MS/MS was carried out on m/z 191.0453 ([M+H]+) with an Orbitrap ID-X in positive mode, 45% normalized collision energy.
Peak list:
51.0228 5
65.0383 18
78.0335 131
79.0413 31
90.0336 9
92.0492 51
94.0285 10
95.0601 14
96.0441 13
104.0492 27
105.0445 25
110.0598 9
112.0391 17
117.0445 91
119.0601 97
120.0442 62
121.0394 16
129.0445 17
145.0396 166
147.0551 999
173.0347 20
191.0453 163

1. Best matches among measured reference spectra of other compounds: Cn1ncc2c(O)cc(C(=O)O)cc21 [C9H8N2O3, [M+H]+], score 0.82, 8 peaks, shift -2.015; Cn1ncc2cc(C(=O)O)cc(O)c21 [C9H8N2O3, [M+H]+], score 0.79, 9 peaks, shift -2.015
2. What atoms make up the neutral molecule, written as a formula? C9H6N2O3
3. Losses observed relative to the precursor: CO2 (carbon dioxide) to 147.0551; CH2O2 (formic acid (or H2O + CO)) to 145.0396
4. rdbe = 8
5. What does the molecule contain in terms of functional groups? carboxylic acid, pyridine
6. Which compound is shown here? 4-HYDROXY-1,6-NAPHTHYRIDINE-3-CARBOXYLIC ACID
7. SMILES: O=C(O)c1c[nH]c2ccncc2c1=O
